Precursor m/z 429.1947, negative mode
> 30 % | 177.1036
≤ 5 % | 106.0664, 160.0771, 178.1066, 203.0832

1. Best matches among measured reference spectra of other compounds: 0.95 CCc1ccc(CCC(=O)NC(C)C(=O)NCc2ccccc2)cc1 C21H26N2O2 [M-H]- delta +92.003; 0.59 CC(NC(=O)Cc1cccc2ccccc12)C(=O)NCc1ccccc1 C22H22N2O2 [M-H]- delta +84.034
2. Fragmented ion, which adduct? [M+HCOO]-
3. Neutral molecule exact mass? 384.1962
4. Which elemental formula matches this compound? C21H25FN4O2
5. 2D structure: CC(NC(=O)NC1CCN(c2ccccc2F)C1)C(=O)NCc1ccccc1
6. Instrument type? Bruker timsTOF Pro 2
7. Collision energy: 40 eV
8. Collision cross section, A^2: 205.5
